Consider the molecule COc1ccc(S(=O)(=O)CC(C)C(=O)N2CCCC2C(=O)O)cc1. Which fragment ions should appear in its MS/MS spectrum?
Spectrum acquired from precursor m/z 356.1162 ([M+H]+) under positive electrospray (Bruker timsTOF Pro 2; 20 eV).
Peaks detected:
155.0169;100 C7H7O2S+
241.0534;89 C11H13O4S+
310.1114;31 C15H20NO4S+
356.1168;9 C16H22NO6S+
116.0715;3 C5H10NO2+
338.1047;3 C16H20NO5S+
70.0663;2 C4H8N+
